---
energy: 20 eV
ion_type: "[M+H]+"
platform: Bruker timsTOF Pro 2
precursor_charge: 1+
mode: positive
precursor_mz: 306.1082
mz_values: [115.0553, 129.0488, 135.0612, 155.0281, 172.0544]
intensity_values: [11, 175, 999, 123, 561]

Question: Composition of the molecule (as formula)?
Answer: C15H16FN3OS
Question: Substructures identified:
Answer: urea, benzene ring, thiazole, aryl fluoride
Question: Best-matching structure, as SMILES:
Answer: Cc1nc(NC(=O)NC2CCc3cc(F)ccc32)sc1C
Question: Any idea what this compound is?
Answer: 3-(4,5-dimethyl-1,3-thiazol-2-yl)-1-(5-fluoro-2,3-dihydro-1H-inden-1-yl)urea
